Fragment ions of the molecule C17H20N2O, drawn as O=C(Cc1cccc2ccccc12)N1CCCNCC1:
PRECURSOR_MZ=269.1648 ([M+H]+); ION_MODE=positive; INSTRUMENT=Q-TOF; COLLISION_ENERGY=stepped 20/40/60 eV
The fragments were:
strong (>30%): 101.108 [C5H13N2+] 115.054 141.070 [C11H9+] 269.165 [C17H21N2O+]
medium (5-30%): 226.123 [C15H16NO+]
weak (<5%): 73.077 [C3H9N2+] 84.081 [C5H10N+]
CCS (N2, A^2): 158.6
